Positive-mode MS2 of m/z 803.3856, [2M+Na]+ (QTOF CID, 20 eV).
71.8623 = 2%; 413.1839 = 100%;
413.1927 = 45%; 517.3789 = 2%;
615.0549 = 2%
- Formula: C21H30N2O3S
